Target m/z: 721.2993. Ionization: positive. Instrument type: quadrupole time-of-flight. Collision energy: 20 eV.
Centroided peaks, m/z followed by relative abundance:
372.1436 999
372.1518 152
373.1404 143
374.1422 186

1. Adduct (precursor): [2M+Na]+
2. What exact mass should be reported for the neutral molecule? 349.1557
3. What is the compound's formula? C18H24ClN3O2
